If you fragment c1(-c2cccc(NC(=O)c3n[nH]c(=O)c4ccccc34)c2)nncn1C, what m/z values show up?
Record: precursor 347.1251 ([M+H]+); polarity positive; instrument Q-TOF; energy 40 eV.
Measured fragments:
[90.034,3%] "C6H4N+"|[117.045,3%] "C7H5N2+"|[145.040,20%] "C8H5N2O+"|[147.055,4%] "C8H7N2O+"|[160.052,2%] "C8H6N3O+"|[173.035,8%] "C9H5N2O2+"|[175.099,56%] "C9H11N4+"|[201.078,100%] "C10H9N4O+"|[347.126,3%] "C18H15N6O2+"
